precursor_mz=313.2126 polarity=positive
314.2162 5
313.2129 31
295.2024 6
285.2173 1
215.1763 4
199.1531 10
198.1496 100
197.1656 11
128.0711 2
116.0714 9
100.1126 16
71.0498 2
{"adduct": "[M+H]+", "formula": "C16H28N2O4", "fragments": "295.2024 C16H27N2O3+, 215.1763 C11H23N2O2+, 198.1496 C11H20NO2+, 197.1656 C11H21N2O+, 116.0714 C5H10NO2+, 100.1126 C6H14N+", "smiles": "CCCC(C)(CNC(=O)C1CCCO1)NC(=O)C1CCCO1", "name": "N-{2-methyl-1-[(oxolan-2-yl)formamido]pentan-2-yl}oxolane-2-carboxamide", "instrument": "Bruker timsTOF Pro 2", "collision_energy": "20 eV", "ccs": "175.8"}
